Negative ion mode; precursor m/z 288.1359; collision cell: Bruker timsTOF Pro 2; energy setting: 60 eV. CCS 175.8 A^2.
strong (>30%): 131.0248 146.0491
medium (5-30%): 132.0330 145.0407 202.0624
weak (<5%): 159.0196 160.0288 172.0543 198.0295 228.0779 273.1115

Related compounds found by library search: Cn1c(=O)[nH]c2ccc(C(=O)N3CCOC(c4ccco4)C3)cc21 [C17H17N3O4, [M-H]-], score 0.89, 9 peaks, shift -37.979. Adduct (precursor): [M-H]-. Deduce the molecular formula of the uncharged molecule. C15H19N3O3. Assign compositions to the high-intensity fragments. 273.1115 C14H15N3O3-, 202.0624 C10H8N3O2-, 160.0288 C8H4N2O2-, 146.0491 C8H6N2O-, 145.0407 C8H5N2O-, 132.0330 C7H4N2O-, 131.0248 C7H3N2O-. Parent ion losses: CH3 (a methyl radical) to 273.1115. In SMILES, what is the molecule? CC1CN(C(=O)c2ccc3c(c2)[nH]c(=O)n3C)CC(C)O1.
